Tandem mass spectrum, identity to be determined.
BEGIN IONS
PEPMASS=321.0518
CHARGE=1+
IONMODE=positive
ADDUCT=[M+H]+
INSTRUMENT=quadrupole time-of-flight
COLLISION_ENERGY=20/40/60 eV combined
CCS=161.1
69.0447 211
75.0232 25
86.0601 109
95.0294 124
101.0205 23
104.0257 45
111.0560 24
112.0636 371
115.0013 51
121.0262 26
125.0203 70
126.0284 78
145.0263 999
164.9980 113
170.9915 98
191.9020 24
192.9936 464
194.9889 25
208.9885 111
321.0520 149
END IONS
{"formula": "C12H11F3N2O3S", "smiles": "Cc1noc(C)c1NS(=O)(=O)c1ccccc1C(F)(F)F", "name": "N-(3,5-dimethyl-1,2-oxazol-4-yl)-2-(trifluoromethyl)benzene-1-sulfonamide"}
